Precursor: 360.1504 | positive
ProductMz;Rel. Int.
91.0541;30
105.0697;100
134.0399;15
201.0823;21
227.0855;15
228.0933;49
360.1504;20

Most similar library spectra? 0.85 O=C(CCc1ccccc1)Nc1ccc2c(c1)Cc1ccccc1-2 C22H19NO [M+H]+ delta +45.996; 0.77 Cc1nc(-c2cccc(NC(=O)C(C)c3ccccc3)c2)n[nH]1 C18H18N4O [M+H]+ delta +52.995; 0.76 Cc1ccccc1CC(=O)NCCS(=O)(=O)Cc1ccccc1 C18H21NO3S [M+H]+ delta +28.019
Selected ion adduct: [M+H]+
Deduce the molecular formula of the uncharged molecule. C22H18FN3O
Exercise: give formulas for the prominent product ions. 228.0933 C13H11FN3+, 105.0697 C8H9+, 91.0541 C7H7+
Translate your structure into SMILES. n1c(-c2ccc(F)cc2)c(NC(=O)CCc2ccccc2)n2ccccc12
Instrument: Orbitrap ID-X
Collision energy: NCE 45%
